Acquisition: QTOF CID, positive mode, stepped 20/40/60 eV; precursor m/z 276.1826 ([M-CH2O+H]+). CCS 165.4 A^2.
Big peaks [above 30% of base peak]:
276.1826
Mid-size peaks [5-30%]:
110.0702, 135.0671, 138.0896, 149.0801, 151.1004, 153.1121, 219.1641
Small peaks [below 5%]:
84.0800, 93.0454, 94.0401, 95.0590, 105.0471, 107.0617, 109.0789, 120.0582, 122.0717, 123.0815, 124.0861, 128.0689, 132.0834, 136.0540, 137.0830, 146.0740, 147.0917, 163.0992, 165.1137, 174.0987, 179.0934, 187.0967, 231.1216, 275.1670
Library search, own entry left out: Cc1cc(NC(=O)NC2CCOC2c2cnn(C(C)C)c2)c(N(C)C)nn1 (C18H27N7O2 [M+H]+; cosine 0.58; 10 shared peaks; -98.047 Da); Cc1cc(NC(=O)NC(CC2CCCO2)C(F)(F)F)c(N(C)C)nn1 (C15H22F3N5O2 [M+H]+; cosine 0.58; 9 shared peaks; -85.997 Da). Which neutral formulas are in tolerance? C15H23N5O2 (+2.3 ppm), C10H23F4N5O (+6.6 ppm), C14H27NO6 (+6.7 ppm); 10 CHNOPSFCl formulas within 10 ppm. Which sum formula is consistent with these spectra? C15H23N5O2. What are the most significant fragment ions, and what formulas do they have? 165.1137 C8H13N4+, 153.1121 C7H13N4+, 135.0671 C6H7N4+, 110.0702 C5H8N3+, 95.0590 C5H7N2+. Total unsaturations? 7. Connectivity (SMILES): N(C(=O)N1CCOCC1C1CC1)c1cc(C)nnc1N(C)C. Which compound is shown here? 3-cyclopropyl-N-[3-(dimethylamino)-6-methylpyridazin-4-yl]morpholine-4-carboxamide.
